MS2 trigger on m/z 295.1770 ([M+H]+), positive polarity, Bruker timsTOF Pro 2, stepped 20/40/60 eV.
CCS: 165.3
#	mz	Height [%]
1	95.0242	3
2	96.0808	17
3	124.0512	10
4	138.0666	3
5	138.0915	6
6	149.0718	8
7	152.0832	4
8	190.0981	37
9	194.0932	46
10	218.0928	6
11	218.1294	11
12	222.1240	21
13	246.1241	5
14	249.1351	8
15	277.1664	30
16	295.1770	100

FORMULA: C14H22N4O3
FRAGMENTS: 277.1664 C14H21N4O2+; 222.1240 C11H16N3O2+; 194.0932 C9H12N3O2+; 190.0981 C10H12N3O+; 96.0808 C6H10N+
GROUPS: amide, alcohol, piperidine, pyrimidine
SMILES: CCOc1cc(N2CCCC(O)(CC(=O)NC)C2)ncn1
